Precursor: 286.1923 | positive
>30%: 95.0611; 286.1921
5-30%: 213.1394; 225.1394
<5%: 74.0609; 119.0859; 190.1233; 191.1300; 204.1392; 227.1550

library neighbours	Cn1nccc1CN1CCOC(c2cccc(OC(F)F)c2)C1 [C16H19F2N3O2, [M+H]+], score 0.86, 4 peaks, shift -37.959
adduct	[M+H]+
candidate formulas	C14H24FN3O2 (-0.8 ppm), C9H25ClFN7 (+2.2 ppm), C17H23N3O (+3.2 ppm), C7H24FN9S (-3.2 ppm), C11H25F2N3O3 (-4.8 ppm); 11 CHNOPSFCl formulas within 10 ppm
formula	C17H23N3O
rdbe	8
smiles	c1cc(C2CN(Cc3ccnn3C)CCO2)ccc1CC
name	2-(4-ethylphenyl)-4-[(1-methyl-1H-pyrazol-5-yl)methyl]morpholine
instrument	Bruker timsTOF Pro 2
collision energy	20 eV
ccs	176.0
